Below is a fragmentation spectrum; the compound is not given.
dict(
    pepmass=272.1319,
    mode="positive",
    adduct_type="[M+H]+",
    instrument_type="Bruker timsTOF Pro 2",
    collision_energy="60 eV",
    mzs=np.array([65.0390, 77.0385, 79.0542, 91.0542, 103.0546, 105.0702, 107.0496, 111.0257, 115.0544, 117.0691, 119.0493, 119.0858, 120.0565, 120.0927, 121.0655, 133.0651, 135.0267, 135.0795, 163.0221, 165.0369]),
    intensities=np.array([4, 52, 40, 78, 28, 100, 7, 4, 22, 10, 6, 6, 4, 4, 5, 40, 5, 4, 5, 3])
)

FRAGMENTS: 133.0651 C9H9O+, 105.0702 C8H9+, 103.0546 C8H7+, 91.0542 C7H7+, 77.0385 C6H5+
DIAGNOSTIC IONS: 91.0542 = benzyl/tropylium; 77.0385 = phenyl
FORMULA: C13H21NO3S
RDBE: 4
GROUPS: sulfonamide; benzene ring
SMILES: CCOc1cc(C)c(C(C)C)cc1S(=O)(=O)NC
